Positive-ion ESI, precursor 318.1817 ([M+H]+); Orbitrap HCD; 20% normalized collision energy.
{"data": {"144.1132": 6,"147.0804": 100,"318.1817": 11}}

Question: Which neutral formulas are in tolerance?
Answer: C12H26F3N3OS (-1.4 ppm), C17H23N3O3 (+1.5 ppm), C15H25F2N3S (+2.2 ppm); 13 CHNOPSFCl formulas within 5 ppm
Question: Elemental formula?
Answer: C17H23N3O3
Question: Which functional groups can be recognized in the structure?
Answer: amide, tertiary amine, benzene ring, piperazine
Question: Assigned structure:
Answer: NC(=O)CN1CCN(C(=O)C2(c3ccccc3)CCCO2)CC1
